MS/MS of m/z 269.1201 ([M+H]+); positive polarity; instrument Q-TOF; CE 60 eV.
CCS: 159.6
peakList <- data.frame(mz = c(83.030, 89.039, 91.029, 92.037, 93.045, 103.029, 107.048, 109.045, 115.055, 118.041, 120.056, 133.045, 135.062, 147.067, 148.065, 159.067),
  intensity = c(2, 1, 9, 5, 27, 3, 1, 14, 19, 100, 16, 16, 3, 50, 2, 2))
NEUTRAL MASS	268.1124
PRECURSOR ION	C15H14FN4+
DIAGNOSTIC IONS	109.045 = fluorobenzyl
FORMULA	C15H13FN4
GROUPS	benzene ring; pyrimidine; aryl fluoride
SMILES	Fc1cccc2c1CN(c1ncnc3[nH]ccc13)CC2
